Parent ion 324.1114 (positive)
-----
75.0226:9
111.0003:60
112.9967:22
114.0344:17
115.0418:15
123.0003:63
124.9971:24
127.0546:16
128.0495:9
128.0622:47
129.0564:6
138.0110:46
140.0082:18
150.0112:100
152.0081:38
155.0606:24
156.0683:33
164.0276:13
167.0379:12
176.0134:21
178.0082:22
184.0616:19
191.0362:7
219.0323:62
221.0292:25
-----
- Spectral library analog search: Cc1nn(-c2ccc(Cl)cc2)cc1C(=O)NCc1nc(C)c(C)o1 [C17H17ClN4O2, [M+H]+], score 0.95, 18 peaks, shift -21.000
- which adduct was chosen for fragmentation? [M+H]+
- Formula: C15H18ClN3O3
- Calc. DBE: 8
- Annotation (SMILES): Cc1nn(-c2ccc(Cl)cc2)cc1C(=O)NC(C)(CO)CO
- Name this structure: 1-(4-chlorophenyl)-N-(1,3-dihydroxy-2-methylpropan-2-yl)-3-methyl-1H-pyrazole-4-carboxamide
- Instrument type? Bruker timsTOF Pro 2
- Energy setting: 60 eV
- CCS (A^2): 180.6
